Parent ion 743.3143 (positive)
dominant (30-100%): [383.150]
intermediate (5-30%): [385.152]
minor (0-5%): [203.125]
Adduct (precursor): [2M+Na]+. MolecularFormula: C18H24N4O2S. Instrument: Bruker timsTOF Pro 2. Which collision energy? 20/40/60 eV combined. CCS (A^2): 262.7.
